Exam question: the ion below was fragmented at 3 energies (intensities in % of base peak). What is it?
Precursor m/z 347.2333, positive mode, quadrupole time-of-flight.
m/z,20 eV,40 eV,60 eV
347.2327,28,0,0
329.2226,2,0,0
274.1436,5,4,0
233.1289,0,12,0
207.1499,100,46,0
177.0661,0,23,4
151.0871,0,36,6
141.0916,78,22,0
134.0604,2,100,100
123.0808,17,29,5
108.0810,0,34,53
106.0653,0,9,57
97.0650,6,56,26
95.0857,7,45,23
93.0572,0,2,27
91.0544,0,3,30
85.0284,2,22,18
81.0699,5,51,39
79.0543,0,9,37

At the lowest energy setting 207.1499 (C12H19N2O+) is the base peak; at the highest, 134.0604 (C8H8NO+) is.
adduct	[M+H]+
fragments	233.1289 C13H17N2O2+; 207.1499 C12H19N2O+; 177.0661 C9H9N2O2+; 151.0871 C8H11N2O+; 141.0916 C8H13O2+; 134.0604 C8H8NO+; 123.0808 C8H11O+; 108.0810 C7H10N+
formula	C20H30N2O3
smiles	CCC(C)NC(=O)c1ccc(NC(=O)CCC2CCCCO2)c(C)c1
